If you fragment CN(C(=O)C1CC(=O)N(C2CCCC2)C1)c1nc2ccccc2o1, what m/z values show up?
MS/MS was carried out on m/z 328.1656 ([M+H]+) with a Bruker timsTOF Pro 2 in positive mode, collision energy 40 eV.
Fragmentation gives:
+++ > 30 %: m/z 149.0715
++ 5–30 %: m/z 84.0455 134.0482
+ ≤ 5 %: m/z 98.0975 112.0401 203.0829 217.0973 260.1041
